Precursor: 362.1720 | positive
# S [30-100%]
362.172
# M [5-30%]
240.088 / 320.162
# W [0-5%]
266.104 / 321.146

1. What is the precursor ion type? [M+H]+
2. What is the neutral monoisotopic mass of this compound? 361.1651
3. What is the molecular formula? C19H19N7O
4. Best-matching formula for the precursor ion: C19H20N7O+
5. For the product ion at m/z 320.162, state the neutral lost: C2H2O
6. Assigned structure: CCn1cc(C2CC(=O)Nc3c2c(C)nn3-c2nc3ccccc3[nH]2)cn1
7. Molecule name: 1-(1H-1,3-BENZODIAZOL-2-YL)-4-(1-ETHYL-1H-PYRAZOL-4-YL)-3-METHYL-1H,4H,5H,6H,7H-PYRAZOLO[3,4-B]PYRIDIN-6-ONE
8. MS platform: Orbitrap ID-X
9. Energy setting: NCE 20
